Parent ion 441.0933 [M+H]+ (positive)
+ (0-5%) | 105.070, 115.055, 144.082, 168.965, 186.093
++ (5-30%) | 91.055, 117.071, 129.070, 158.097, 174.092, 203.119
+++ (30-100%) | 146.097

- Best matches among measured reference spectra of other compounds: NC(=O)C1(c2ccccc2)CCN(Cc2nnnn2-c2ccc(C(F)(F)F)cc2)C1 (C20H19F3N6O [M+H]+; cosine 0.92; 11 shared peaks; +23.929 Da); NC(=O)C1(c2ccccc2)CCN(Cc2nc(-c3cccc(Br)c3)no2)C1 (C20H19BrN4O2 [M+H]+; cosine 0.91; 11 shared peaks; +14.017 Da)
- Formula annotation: C21H21BrN4O2
- Elemental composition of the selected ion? C21H22BrN4O2+
- Going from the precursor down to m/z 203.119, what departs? C9H7BrN2O
- Identify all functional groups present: amide; tertiary amine; benzene ring; pyrrolidine; aryl bromide
- Any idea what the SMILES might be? NC(=O)C1(c2ccccc2)CCN(Cc2nc(Cc3cccc(Br)c3)no2)C1
- Known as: 1-({3-[(3-bromophenyl)methyl]-1,2,4-oxadiazol-5-yl}methyl)-3-phenylpyrrolidine-3-carboxamide
- Which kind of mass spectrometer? Bruker timsTOF Pro 2
- Collision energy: 60 eV
- Collision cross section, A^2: 190.1
